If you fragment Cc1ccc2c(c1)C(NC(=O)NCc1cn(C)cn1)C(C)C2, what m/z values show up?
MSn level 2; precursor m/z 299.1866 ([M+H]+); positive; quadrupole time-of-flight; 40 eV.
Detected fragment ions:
> 30 %: 95.061, 145.102
5–30 %: 105.070, 130.078
≤ 5 %: 112.087, 117.071, 129.071, 143.086
CCS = 177.4
